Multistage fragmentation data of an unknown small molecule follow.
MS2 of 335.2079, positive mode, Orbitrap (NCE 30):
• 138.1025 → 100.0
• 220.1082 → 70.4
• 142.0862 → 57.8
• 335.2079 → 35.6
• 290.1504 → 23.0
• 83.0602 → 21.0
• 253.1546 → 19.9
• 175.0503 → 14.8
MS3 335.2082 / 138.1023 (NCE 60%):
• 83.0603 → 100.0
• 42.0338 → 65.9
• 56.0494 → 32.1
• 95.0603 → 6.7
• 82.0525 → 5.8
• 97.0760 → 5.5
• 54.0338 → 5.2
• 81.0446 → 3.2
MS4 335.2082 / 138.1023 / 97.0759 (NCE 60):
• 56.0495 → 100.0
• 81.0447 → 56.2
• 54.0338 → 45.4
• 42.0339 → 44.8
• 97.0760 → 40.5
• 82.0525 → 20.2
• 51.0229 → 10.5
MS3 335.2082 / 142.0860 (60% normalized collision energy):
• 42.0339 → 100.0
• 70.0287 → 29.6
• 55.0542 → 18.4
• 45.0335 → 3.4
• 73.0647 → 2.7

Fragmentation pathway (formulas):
C17H27N4O3+, minus C10H15NO3 gives C7H12N3+, minus C2H3N gives C5H9N2+
C17H27N4O3+, minus C10H15N3O gives C7H12NO2+
Adduct	[M+H]+
Formula	C17H26N4O3
Smiles	CCN1C(=O)CC(C(=O)N2CCOC(C)(C)C2)C1c1nccn1C
Name	(4S,5S)-4-(2,2-dimethylmorpholine-4-carbonyl)-1-ethyl-5-(1-methyl-1H-imidazol-2-yl)pyrrolidin-2-one
